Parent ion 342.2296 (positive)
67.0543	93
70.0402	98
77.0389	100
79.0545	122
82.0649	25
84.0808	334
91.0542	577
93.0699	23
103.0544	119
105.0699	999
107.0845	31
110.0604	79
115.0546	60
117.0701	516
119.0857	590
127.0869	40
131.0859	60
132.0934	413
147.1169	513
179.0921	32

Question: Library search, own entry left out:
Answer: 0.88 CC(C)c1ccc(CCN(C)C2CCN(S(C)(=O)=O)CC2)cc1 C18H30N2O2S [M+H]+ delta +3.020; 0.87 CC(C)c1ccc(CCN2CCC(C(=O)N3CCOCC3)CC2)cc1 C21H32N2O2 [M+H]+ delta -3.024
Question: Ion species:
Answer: [M+H]+
Question: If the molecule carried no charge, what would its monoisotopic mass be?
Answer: 341.2216
Question: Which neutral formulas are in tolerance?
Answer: C19H27N5O (+2.2 ppm), C11H31N7O3S (+4.1 ppm), C13H29F2N5O3 (-4.5 ppm); 17 CHNOPSFCl formulas within 10 ppm
Question: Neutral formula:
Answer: C19H27N5O
Question: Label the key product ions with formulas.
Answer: 119.0857 C9H11+, 105.0699 C8H9+, 91.0542 C7H7+
Question: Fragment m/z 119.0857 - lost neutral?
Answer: C10H17N5O
Question: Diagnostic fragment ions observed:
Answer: 91.0542 = benzyl/tropylium, 84.0808 = tetrahydropyridinium (piperidine type), 77.0389 = phenyl
Question: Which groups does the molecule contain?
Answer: urea, benzene ring, piperidine
Question: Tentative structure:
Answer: CC(C)c1ccc(C(C)NC(=O)N2CCC(n3cncn3)CC2)cc1
Question: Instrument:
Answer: Bruker timsTOF Pro 2
Question: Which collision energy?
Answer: 60 eV
Question: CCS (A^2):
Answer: 177.4
